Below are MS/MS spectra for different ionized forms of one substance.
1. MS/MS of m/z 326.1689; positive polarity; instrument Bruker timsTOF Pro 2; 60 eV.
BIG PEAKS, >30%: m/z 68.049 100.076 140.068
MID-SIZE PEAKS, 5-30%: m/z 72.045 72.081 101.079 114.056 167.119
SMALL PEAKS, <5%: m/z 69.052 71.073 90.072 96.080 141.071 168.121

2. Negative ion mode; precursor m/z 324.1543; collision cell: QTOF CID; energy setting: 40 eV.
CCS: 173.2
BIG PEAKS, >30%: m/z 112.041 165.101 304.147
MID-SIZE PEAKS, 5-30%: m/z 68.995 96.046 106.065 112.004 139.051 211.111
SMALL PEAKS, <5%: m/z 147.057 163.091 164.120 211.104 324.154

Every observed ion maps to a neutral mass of 325.1616 from 326.1689 as [M+H]+, 325.1616 from 324.1543 as [M-H]-.
Q: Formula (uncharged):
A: C13H22F3N3O3
Q: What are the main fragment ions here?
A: from the [M+H]+ precursor, 140.068 C5H9F3N+, 100.076 C5H10NO+, 72.081 C4H10N+, 72.045 C3H6NO+, 68.049 C4H6N+
Q: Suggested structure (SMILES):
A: CCN(CCN(C)CC(F)(F)F)C(=O)C1CCC(C(=O)O)N1
